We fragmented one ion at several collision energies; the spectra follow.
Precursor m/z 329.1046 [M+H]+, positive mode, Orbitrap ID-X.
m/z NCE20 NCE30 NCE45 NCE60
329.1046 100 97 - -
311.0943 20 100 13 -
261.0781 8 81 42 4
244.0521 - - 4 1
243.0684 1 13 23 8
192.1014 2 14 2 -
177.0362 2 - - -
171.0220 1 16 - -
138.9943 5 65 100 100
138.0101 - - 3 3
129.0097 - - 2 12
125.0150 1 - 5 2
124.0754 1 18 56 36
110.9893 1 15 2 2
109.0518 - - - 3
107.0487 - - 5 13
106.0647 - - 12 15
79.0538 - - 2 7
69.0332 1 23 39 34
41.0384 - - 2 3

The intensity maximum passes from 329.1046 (C18H18ClN2O2+) at low energy to 138.9943 (C7H4ClO+) at high energy.
FRAGMENTS: 311.0943 C18H16ClN2O+; 261.0781 C14H14ClN2O+; 243.0684 C14H12ClN2+; 138.9943 C7H4ClO+; 107.0487 C7H7O+; 106.0647 C7H8N+; 69.0332 C4H5O+
FORMULA: C18H17ClN2O2
SMILES: Cc1c(NC(=O)c2cccc(Cl)c2)cccc1NC(=O)C1CC1
